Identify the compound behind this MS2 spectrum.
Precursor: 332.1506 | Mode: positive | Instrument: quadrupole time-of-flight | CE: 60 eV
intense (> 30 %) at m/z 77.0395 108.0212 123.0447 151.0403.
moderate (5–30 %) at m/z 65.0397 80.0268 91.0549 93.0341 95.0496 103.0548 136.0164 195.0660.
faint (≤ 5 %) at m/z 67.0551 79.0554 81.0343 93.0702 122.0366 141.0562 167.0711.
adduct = [M+H]+
neutral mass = 331.1420
precursor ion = C18H22NO5+
fragments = 151.0403 C8H7O3+; 123.0447 C7H7O2+; 108.0212 C6H4O2+; 95.0496 C6H7O+; 93.0341 C6H5O+; 91.0549 C7H7+; 80.0268 C5H4O+; 77.0395 C6H5+
formula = C18H21NO5
smiles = COc1ccc(C(=O)N2CCCC2c2ccco2)cc1OCCO
name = 2-{5-[2-(furan-2-yl)pyrrolidine-1-carbonyl]-2-methoxyphenoxy}ethan-1-ol
